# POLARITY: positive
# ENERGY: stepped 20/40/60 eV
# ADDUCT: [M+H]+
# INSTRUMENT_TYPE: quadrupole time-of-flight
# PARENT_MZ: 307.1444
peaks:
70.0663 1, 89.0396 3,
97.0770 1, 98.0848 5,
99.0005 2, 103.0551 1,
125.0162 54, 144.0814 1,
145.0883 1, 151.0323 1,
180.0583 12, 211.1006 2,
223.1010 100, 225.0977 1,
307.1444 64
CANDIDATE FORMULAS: C19H18N2O2 (+1.0 ppm), C14H19ClN6 (+3.8 ppm), C17H23O3P (-4.4 ppm), C13H23ClN2O4 (+8.1 ppm); 32 CHNOPSFCl formulas within 10 ppm
FORMULA: C14H19ClN6
PRECURSOR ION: C14H20ClN6+
DIAGNOSTIC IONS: 125.0162 = chlorobenzyl
GROUPS: tertiary amine, benzene ring, piperazine, aryl chloride
SMILES: Cn1nnc(CN2CCN(Cc3cccc(Cl)c3)CC2)n1
